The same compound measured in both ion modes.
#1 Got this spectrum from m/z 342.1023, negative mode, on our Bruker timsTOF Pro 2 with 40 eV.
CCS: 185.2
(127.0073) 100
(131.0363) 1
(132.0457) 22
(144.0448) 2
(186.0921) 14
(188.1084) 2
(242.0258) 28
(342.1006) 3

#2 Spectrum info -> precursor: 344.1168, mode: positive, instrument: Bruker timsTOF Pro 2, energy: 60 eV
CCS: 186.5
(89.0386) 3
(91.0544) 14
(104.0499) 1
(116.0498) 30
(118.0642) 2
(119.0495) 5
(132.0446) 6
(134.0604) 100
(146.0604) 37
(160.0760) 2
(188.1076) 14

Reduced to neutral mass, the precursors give 343.1096 from 342.1023 as [M-H]-; 343.1095 from 344.1168 as [M+H]+.
FORMULA	C18H18ClN3O2
FRAGMENTS	from the [M-H]- precursor, 186.0921 C12H12NO-, 132.0457 C8H6NO-, 127.0073 C5H4ClN2-
SMILES	CC(C)C(C(=O)Nc1cncc(Cl)c1)N1Cc2ccccc2C1=O
